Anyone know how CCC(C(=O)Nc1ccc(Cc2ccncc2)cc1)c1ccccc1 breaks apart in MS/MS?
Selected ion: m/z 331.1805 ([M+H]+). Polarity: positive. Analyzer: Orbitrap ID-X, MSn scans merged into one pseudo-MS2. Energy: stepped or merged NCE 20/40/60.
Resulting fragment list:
mzs = [65.0384, 66.0463, 79.0415, 80.0494, 91.0541, 93.0572, 106.0650, 119.0854, 156.0806, 157.0884, 167.0729, 181.0760, 182.0838, 183.0916, 184.0995, 185.1073, 301.1337, 331.1802]
intensities = [15, 3, 19, 3, 41, 15, 3, 4, 7, 3, 3, 2, 2, 15, 37, 7, 3, 100]
